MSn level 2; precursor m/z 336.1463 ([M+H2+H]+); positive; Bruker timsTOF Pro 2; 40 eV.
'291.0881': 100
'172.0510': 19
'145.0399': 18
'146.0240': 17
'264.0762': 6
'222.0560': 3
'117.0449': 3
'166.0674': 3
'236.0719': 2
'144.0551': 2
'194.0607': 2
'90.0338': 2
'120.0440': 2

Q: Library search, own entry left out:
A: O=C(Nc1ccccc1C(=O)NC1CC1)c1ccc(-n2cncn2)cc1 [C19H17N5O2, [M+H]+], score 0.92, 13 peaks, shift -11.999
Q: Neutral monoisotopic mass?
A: 333.1244
Q: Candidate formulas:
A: C9H17FN9O2P (+2.1 ppm), C17H20ClN3O2 (-3.1 ppm), C18H23NOS2 (+3.8 ppm), C12H17F2N5O4 (-4.5 ppm), C15H19N5O2S (-7.7 ppm); 57 CHNOPSFCl formulas within 10 ppm
Q: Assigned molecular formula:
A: C17H20ClN3O2
Q: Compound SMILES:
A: N#Cc1ccc(Cl)cc1N1CCC(C2OCCC2C(N)=O)CC1
